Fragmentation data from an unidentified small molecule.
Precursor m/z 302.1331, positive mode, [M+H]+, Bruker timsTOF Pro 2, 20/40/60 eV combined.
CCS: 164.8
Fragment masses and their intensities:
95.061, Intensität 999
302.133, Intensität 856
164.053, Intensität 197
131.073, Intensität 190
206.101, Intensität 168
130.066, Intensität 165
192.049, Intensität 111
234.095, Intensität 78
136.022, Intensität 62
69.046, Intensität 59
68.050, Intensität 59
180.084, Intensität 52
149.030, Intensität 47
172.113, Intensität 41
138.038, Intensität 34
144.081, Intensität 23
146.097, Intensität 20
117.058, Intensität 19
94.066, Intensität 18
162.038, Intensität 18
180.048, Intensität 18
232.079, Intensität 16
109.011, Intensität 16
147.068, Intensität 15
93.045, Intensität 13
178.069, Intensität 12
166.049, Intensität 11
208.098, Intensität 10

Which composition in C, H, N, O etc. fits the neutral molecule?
C16H19N3OS
Compound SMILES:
CC1CCN(C(=O)C(C)n2cccn2)c2ccccc2S1
Structure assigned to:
1-(2-methyl-2,3,4,5-tetrahydro-1,5-benzothiazepin-5-yl)-2-(1H-pyrazol-1-yl)propan-1-one
